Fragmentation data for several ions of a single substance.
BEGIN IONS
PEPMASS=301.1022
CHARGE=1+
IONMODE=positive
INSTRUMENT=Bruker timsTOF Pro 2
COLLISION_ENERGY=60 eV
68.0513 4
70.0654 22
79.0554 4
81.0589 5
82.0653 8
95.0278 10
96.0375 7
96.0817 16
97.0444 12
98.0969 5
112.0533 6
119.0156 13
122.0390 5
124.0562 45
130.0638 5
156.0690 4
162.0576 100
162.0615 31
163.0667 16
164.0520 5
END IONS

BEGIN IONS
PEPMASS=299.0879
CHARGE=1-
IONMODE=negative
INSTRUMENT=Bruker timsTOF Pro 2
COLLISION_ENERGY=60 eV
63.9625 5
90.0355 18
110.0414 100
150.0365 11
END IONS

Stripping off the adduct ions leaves 300.0949 from 301.1022 as [M+H]+; 300.0952 from 299.0879 as [M-H]-.
formula: C13H17FN2O3S
fragments: from the [M-H]- precursor, 150.0365 C8H5FNO-; 110.0414 C6H5FN-; 63.9625 O2S-
smiles: C1CC(N(C)CC(=O)Nc2cccc(F)c2)CS1(=O)=O
